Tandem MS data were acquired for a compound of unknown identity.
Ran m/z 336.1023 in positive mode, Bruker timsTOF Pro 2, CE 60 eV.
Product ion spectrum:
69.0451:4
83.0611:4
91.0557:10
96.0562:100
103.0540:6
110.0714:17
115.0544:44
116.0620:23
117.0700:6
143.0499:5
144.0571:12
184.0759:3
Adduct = [M+H]+
Neutral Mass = 335.0940
Precursor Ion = C15H18N3O4S+
Fragments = 116.0620 C9H8+; 115.0544 C9H7+; 110.0714 C5H8N3+; 96.0562 C4H6N3+; 91.0557 C7H7+
Diagnostic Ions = 91.0557 = benzyl/tropylium
Formula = C15H17N3O4S
Rdbe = 9
Groups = carboxylic acid; aniline nitrogen; sulfonamide; benzene ring; pyrazole
Smiles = CCn1cc(NS(=O)(=O)c2cc(C(=O)O)cc3c2CCC3)cn1
Name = 7-[(1-ethyl-1H-pyrazol-4-yl)sulfamoyl]-2,3-dihydro-1H-indene-5-carboxylic acid
